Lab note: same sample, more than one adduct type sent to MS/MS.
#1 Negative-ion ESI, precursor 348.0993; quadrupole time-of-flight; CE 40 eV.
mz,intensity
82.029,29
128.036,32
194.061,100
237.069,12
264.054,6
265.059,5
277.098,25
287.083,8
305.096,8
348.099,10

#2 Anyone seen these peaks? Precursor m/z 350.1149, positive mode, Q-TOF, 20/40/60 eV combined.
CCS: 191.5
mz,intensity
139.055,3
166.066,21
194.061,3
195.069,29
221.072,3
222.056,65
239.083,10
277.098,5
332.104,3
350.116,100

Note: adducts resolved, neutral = 349.1066 from 348.0993 as [M-H]-, 349.1076 from 350.1149 as [M+H]+.
Anyone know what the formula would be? C19H15N3O4
Annotate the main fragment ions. from the [M+H]+ precursor, 277.098 C17H13N2O2+; 239.083 C14H11N2O2+; 222.056 C14H8NO2+; 195.069 C13H9NO+; 166.066 C12H8N+
Give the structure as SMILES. C1CC(NC(=O)c2ccc3nc(-c4ccccc4)oc3c2)C(=O)NC1=O
Record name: N-(2,6-dioxopiperidin-3-yl)-2-phenyl-1,3-benzoxazole-6-carboxamide
